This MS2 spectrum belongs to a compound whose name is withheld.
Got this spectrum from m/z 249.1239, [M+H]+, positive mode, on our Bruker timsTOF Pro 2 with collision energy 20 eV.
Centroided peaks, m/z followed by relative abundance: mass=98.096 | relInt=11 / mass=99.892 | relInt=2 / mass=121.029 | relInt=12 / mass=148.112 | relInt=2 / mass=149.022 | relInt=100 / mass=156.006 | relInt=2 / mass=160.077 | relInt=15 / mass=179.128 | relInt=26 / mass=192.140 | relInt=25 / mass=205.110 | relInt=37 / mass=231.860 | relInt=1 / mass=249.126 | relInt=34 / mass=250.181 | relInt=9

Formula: C13H16N2O3
Structure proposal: CC1CNCCN1C(=O)c1cccc(C(=O)O)c1
